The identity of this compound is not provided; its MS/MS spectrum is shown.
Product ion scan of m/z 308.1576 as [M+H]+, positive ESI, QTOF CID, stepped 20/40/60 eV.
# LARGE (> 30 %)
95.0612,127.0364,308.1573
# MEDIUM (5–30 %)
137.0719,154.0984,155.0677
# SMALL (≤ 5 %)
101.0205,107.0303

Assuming [M+H]+, what neutral mass results? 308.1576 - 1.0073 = 307.1503 Da.
Taking C16H19F2N3O from the 21 candidates at 10 ppm (+2.3 ppm error, RDBE 8).
Peak-by-peak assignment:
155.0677 C9H9F2+, loss of C7H11N3O
154.0984 C7H12N3O+, loss of C9H8F2
137.0719 C7H9N2O+, loss of C9H11F2N
127.0364 C7H5F2+, loss of C9H15N3O
Formula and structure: C16H19F2N3O; CCC(NC(=O)CCc1cnn(C)c1)c1cc(F)ccc1F
